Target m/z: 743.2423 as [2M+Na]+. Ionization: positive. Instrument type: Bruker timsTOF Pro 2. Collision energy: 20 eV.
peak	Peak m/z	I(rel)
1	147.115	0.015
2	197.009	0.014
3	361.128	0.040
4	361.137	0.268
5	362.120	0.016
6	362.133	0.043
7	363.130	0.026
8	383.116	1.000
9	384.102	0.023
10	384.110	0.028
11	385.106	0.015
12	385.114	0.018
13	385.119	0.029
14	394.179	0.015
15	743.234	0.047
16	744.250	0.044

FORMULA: C17H20N4O3S
SMILES: O=C(c1nnc(-c2cscn2)o1)N1CC2(CCC2)C1C1CCOCC1
